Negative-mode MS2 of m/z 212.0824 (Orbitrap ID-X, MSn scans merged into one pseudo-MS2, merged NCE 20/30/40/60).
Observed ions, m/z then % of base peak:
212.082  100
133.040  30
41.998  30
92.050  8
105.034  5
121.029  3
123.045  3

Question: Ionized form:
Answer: [M-H]-
Question: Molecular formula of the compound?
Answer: C12H11N3O
Question: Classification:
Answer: Organoheterocyclic compounds > Pyridines and derivatives > Pyridinecarboxylic acids and derivatives
Question: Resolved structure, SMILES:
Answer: O=C(NNc1ccccc1)c1ccncc1
